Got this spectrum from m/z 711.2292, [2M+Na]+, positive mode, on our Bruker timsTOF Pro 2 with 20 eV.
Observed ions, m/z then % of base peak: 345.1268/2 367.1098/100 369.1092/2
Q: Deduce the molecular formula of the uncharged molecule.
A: C18H20N2O3S
